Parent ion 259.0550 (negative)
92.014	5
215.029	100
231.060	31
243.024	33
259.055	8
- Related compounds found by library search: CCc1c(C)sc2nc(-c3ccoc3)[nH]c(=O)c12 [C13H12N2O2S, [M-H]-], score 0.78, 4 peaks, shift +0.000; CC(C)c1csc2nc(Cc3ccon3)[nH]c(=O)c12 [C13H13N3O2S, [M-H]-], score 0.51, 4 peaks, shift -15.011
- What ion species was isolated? [M-H]-
- Formula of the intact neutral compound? C13H12N2O2S
- Identify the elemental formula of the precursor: C13H11N2O2S-
- Annotated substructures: furan, thiophene, pyrimidine
- Best-matching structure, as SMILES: CC(C)c1csc2nc(-c3ccoc3)[nH]c(=O)c12
- Instrument: Bruker timsTOF Pro 2
- Collision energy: 40 eV
- CCS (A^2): 158.2
